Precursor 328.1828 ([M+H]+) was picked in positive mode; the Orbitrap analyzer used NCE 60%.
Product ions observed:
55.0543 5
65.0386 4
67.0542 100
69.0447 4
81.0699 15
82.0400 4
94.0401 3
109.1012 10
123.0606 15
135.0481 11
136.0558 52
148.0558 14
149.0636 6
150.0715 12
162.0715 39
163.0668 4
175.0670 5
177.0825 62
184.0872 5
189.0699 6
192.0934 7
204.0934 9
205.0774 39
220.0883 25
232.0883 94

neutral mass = 327.1747
formula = C19H22FN3O
rdbe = 10
smiles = Cc1ccc(-n2ccnc(NCCC3=CCCCC3)c2=O)cc1F
